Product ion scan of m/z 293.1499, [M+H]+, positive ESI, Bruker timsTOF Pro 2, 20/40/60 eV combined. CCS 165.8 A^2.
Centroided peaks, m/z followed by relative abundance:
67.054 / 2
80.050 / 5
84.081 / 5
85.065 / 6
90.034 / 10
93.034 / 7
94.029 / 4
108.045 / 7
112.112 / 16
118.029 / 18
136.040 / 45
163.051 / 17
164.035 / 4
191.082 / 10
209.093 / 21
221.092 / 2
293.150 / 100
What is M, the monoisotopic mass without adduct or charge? 292.1423. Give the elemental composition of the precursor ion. C15H21N2O4+. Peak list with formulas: 209.093 C10H13N2O3+; 191.082 C10H11N2O2+; 163.051 C8H7N2O2+; 136.040 C7H6NO2+; 118.029 C7H4NO+; 112.112 C7H14N+; 93.034 C6H5O+; 90.034 C6H4N+. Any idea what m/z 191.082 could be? C10H11N2O2+. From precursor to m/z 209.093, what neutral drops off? C5H8O. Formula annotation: C15H20N2O4. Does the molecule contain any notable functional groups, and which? carboxylic acid; amide; pyridine. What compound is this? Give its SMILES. CCN(CC1CCCO1)C(=O)c1ccc(C(=O)O)c(C)n1. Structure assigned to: 6-{ethyl[(oxolan-2-yl)methyl]carbamoyl}-2-methylpyridine-3-carboxylic acid.
